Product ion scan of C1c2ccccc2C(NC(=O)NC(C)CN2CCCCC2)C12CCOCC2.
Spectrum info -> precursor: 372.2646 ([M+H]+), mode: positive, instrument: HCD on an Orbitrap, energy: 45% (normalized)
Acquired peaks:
strong (>30%): 126.127 [C8H16N+] 143.085 [C11H11+] 169.133 [C9H17N2O+] 187.111 [C13H15O+]
medium (5-30%): 101.071 [C4H9N2O+] 143.154 [C8H19N2+] 151.123 [C9H15N2+] 169.101 [C13H13+]
